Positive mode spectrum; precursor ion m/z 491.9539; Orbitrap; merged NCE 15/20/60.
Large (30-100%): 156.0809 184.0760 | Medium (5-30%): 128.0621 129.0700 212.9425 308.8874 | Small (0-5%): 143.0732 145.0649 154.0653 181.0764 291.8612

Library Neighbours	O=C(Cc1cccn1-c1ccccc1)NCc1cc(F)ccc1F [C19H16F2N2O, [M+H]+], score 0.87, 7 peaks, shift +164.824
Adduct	[M+H]+
Formula	C19H15Br2N3O3
Groups	amide, phenol, aniline nitrogen, benzene ring, aryl bromide
Smiles	O=C(CNc1ccc2ccccc2c1)NN=Cc1cc(Br)c(O)c(Br)c1O
